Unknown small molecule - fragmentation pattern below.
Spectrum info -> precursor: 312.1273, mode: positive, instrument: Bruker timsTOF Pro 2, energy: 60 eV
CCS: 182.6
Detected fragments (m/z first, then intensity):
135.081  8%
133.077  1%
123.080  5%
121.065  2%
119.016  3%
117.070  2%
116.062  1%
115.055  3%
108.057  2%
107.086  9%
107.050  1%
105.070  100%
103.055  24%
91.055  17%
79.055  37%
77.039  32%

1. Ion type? [M+H]+
2. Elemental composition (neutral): C15H21NO4S
3. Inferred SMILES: Cc1ccc(OCCC(=O)NC2CCS(=O)(=O)C2)cc1C
4. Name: 3-(3,4-dimethylphenoxy)-N-(1,1-dioxo-1lambda6-thiolan-3-yl)propanamide
